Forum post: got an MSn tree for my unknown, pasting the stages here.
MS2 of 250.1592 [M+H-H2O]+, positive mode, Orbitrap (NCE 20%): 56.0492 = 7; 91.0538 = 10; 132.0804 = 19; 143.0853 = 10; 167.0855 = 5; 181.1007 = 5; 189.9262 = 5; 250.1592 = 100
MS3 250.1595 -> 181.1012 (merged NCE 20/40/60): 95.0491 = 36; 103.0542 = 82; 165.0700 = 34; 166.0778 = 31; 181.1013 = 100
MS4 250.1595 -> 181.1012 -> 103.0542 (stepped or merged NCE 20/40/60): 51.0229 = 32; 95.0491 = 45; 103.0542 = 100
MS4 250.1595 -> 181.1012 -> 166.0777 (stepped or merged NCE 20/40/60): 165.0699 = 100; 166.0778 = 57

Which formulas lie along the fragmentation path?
C18H20N+ -(C4H7N)-> C14H13+ -(C6H6)-> C8H7+
C18H20N+ -(C4H7N)-> C14H13+ -(CH3)-> C13H10+
- Provide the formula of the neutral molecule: C18H21NO
- Name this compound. Azacyclonol
- Output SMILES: c1cccc(C(O)(c2ccccc2)C2CCNCC2)c1
